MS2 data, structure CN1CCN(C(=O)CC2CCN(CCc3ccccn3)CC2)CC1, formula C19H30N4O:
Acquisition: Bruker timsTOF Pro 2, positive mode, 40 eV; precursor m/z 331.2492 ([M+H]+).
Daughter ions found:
96.0814 [37] C6H10N+
99.0924 [8] C5H11N2+
127.0871 [14] C6H11N2O+
140.1077 [100] C8H14NO+
195.1501 [34] C11H19N2O+
209.1657 [15] C12H21N2O+
238.1920 [48] C13H24N3O+
